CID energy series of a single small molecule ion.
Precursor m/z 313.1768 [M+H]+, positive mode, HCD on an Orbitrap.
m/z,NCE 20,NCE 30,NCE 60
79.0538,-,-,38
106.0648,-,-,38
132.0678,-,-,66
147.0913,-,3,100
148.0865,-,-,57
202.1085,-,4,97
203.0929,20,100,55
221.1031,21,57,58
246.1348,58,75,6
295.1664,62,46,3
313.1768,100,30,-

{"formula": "C16H20N6O", "smiles": "c1ccn(CCNC(=O)c2cc(-c3c(C)nn(C)c3C)n[nH]2)c1"}
